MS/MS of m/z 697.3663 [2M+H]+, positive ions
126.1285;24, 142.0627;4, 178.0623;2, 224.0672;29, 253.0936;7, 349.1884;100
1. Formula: C17H24N4O4
2. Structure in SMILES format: CC1CCC(N2CC(C(=O)Nc3ccn(CC(=O)O)n3)CC2=O)CC1
3. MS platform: Bruker timsTOF Pro 2
4. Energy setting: 20/40/60 eV combined
5. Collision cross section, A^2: 264.1
